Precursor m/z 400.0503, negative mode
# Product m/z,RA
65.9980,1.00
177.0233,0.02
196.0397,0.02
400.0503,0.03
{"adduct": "[M-H]-", "neutral_mass": "401.0583", "formula": "C20H11N5O3S", "precursor_ion": "C20H10N5O3S-", "smiles": "c1cnccc1C1=NN2C(=N)C(=Cc3coc4ccccc4c3=O)C(=O)N=C2S1", "instrument": "Orbitrap ID-X", "collision_energy": "NCE 30%"}
